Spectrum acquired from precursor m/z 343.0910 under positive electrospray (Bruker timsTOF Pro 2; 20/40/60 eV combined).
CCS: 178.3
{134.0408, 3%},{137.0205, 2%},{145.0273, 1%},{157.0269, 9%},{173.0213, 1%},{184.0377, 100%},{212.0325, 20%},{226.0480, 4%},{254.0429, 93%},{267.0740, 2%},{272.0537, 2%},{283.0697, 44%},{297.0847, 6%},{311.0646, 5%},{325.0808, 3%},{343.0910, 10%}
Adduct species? [M+H]+
Formula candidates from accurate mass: C15H13F3N2O4 (+2.9 ppm), C9H16ClFN6O5 (-5.1 ppm), C10H19F4O6P (-5.3 ppm), C23H12F2O (-5.5 ppm), C8H10F4N8O3 (+7.4 ppm); 104 CHNOPSFCl formulas within 10 ppm
Anyone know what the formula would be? C15H13F3N2O4
Determine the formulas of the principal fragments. 297.0847 C14H12F3N2O2+; 283.0697 C13H10F3N2O2+; 254.0429 C12H7F3NO2+; 212.0325 C10H5F3NO+; 184.0377 C9H5F3N+
Which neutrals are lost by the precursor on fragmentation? CH2O2 (formic acid (or H2O + CO)) to 297.0847
What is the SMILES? COC(=O)CNC(=O)c1nc(-c2cccc(C(F)(F)F)c2)oc1C
